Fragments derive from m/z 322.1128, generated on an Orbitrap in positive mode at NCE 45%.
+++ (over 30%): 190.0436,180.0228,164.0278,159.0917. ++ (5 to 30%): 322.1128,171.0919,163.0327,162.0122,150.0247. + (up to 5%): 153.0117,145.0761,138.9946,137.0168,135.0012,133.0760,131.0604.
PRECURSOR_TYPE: [M+H]+. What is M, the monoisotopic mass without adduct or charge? 321.1048. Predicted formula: C17H15N5S. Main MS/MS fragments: 190.0436 C9H8N3S+, 171.0919 C11H11N2+, 164.0278 C7H6N3S+, 163.0327 C8H7N2S+, 162.0122 C7H4N3S+, 159.0917 C10H11N2+, 145.0761 C9H9N2+, 137.0168 C6H5N2S+. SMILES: Cc1nc2ccccc2n1C1CN(c2nc3cnccc3s2)C1.
